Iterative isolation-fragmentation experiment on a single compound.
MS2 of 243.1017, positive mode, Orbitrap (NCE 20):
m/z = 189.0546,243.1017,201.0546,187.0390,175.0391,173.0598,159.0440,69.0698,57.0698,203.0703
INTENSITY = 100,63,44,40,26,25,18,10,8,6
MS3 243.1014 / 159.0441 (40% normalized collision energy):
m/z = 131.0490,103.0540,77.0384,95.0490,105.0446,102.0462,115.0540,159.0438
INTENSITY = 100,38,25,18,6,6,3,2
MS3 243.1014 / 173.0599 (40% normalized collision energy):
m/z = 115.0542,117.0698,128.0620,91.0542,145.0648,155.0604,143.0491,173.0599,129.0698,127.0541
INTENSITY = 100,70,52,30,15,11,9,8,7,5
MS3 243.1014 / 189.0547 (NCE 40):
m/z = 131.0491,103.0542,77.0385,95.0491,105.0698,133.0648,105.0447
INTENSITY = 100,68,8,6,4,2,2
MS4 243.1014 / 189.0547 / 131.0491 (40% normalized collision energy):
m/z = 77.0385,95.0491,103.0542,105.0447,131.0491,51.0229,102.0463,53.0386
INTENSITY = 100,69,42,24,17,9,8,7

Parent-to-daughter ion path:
C15H15O3+, minus C5H8O gives C10H7O2+
C15H15O3+, minus C4H6O gives C11H9O2+
C15H15O3+, minus C4H6 gives C11H9O3+, minus C2H2O2 gives C9H7O+
1. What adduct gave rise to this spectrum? [M+H-H2O]+
2. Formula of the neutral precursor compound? C15H16O4
3. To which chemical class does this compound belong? Phenylpropanoids and polyketides > Coumarins and derivatives
4. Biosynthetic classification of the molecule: Shikimates and Phenylpropanoids; Coumarins
5. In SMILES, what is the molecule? COc1ccc2ccc(=O)oc2c1CC=C(C)CO
6. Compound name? Micromarin F
7. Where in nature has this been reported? Micromelum minutum
